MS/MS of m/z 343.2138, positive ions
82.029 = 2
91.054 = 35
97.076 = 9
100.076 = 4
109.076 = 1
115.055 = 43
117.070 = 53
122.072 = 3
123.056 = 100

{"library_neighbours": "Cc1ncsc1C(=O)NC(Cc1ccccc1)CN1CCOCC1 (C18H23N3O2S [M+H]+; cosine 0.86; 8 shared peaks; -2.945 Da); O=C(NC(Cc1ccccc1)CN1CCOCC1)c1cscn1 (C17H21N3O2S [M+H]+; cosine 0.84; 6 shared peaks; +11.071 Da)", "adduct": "[M+H]+", "formula": "C19H26N4O2", "fragments": "123.056 C6H7N2O+, 117.070 C9H9+, 115.055 C9H7+, 97.076 C5H9N2+, 91.054 C7H7+", "diagnostic_ions": "100.076 = methylene-morpholinium; 91.054 = benzyl/tropylium", "rdbe": "9", "smiles": "Cc1cc(C(=O)NC(Cc2ccccc2)CN2CCOCC2)n(C)n1", "instrument": "Bruker timsTOF Pro 2", "collision_energy": "60 eV", "ccs": "186.7"}
